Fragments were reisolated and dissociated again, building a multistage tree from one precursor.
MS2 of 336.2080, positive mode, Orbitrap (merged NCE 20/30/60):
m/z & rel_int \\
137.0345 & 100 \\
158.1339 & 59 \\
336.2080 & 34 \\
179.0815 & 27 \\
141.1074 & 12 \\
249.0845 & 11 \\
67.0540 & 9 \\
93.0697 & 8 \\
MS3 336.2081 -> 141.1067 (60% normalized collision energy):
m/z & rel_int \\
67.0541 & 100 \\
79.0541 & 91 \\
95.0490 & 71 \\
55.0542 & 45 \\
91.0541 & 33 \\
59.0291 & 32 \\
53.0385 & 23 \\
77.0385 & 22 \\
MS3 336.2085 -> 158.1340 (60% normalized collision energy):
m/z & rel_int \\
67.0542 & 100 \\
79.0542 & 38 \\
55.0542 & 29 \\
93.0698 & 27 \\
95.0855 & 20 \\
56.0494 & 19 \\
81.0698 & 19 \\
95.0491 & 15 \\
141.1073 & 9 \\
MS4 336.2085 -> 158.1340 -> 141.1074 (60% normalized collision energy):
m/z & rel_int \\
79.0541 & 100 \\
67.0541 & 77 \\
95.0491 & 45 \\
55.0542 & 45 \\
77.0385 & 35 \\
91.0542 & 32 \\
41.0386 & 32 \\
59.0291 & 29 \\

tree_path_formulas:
C18H27FN3O2+ -(C9H13N3O2)-> C9H14F+
C18H27FN3O2+ -(C9H10N2O2)-> C9H17FN+ -(H3N)-> C9H14F+
Question: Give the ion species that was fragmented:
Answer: [M+H]+
Question: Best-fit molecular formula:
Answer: C18H26FN3O2
Question: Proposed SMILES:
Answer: CC(C)Oc1cnccc1NC(=O)N1C2CCC1CC(CCF)C2
